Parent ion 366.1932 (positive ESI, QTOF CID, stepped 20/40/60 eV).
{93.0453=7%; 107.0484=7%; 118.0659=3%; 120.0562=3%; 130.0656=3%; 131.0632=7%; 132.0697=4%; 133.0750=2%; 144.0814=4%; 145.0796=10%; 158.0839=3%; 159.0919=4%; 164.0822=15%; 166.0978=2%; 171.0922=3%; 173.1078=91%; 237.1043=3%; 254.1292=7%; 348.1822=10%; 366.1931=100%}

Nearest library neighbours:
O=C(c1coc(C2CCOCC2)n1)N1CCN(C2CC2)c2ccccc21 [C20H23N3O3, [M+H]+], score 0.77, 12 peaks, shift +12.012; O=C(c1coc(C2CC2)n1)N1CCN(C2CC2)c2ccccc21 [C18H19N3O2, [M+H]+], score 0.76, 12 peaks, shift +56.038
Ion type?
[M+H]+
If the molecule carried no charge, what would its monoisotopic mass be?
365.1852
What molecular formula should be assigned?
C20H23N5O2
Which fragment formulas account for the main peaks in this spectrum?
348.1822 C20H22N5O+, 173.1078 C11H13N2+, 164.0822 C8H10N3O+, 159.0919 C10H11N2+, 132.0697 C8H8N2+
Which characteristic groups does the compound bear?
amide, aniline nitrogen, benzene ring, morpholine, pyrimidine
Canonical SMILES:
O=C(c1ccnc(N2CCOCC2)n1)N1CCN(C2CC2)c2ccccc21
